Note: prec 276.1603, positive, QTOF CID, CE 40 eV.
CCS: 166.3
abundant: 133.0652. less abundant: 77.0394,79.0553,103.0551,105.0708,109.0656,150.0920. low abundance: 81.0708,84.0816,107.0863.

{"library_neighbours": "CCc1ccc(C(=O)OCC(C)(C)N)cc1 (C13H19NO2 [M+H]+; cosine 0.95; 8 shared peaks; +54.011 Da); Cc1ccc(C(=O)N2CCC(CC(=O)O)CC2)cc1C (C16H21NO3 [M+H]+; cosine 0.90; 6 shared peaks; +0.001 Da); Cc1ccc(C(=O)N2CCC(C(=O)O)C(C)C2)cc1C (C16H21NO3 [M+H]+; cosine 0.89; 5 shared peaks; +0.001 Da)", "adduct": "[M+H]+", "formula": "C16H21NO3", "diagnostic_ions": "77.0394 = phenyl", "name": "2-[1-(4-ethylbenzamido)cyclopentyl]acetic acid", "smiles": "CCc1ccc(C(=O)NC2(CC(=O)O)CCCC2)cc1"}
